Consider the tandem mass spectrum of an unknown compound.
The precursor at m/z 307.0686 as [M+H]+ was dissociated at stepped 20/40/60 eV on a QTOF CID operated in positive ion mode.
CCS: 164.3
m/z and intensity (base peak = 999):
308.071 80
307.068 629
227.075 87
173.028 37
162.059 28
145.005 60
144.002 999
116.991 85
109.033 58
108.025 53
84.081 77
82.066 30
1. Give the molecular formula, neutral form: C12H16ClFN2O2S
2. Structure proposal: Clc1ccnc(F)c1CN1CCCC(S(C)(=O)=O)C1
